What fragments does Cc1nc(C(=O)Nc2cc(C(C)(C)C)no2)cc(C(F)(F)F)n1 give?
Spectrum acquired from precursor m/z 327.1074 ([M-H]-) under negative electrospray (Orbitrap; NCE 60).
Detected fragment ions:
41.9980 (rel. int. 26) 65.9980 (rel. int. 13) 99.9998 (rel. int. 39) 105.0452 (rel. int. 63) 120.0060 (rel. int. 26) 161.0324 (rel. int. 29) 187.0355 (rel. int. 100) 200.0432 (rel. int. 36)
